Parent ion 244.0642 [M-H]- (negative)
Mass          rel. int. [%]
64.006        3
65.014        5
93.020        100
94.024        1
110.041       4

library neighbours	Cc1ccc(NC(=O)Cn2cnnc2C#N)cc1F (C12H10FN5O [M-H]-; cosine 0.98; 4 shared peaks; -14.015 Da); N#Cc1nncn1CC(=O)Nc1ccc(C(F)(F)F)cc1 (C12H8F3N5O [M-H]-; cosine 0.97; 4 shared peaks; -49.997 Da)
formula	C11H8FN5O
fragments	110.041 C6H5FN-, 93.020 C3HN4-, 65.014 C3HN2-
name	2-(3-cyano-4H-1,2,4-triazol-4-yl)-N-(4-fluorophenyl)acetamide
smiles	N#Cc1nncn1CC(=O)Nc1ccc(F)cc1
instrument	Bruker timsTOF Pro 2
collision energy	60 eV
ccs	149.6
